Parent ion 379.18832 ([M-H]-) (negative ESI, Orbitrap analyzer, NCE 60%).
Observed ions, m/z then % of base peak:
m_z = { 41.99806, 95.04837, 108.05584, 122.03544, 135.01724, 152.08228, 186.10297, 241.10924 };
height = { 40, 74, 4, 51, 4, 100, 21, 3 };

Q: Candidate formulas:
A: C17H28ClF3N4 (+0.4 ppm), C12H28N8O4S (+0.5 ppm), C19H34ClFO2S (+1.0 ppm), C20H24N6O2 (-1.3 ppm); 36 CHNOPSFCl formulas within 5 ppm
Q: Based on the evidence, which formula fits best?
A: C20H24N6O2
Q: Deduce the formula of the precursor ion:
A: C20H23N6O2-
Q: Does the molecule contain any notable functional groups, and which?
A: amide; benzene ring; pyrazole
Q: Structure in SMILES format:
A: Cc1cc(NC(=O)Cn2nc3n(c2=O)CCCCC3)n(Cc2ccccc2)n1
